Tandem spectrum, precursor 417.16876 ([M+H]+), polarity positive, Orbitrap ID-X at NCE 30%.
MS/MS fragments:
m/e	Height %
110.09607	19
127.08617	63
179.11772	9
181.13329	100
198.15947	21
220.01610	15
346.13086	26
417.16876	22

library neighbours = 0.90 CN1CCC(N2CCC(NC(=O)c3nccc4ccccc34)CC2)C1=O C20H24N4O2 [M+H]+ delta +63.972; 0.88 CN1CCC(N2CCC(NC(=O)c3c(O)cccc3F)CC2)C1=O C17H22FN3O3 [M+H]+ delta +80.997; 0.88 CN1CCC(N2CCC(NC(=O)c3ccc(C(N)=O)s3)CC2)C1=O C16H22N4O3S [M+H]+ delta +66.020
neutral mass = 416.1615
candidate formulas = C21H25ClN4O3 (-0.1 ppm), C13H23F3N6O6 (-3.9 ppm), C15H26F6O6 (-4.5 ppm); 84 CHNOPSFCl formulas within 5 ppm
formula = C21H25ClN4O3
smiles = CN1CCC(N2CCC(NC(=O)Cc3coc(-c4ccc(Cl)cc4)n3)CC2)C1=O
